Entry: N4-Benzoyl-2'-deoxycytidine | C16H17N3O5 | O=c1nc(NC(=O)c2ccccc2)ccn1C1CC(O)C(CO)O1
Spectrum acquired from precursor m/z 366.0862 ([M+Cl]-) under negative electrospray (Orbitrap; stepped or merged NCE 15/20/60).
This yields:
# Mass I
41.9980 0.22
91.0295 0.07
171.0554 0.09
197.0711 0.19
214.0613 0.83
287.1028 0.07
330.1086 1.00
366.0854 0.12
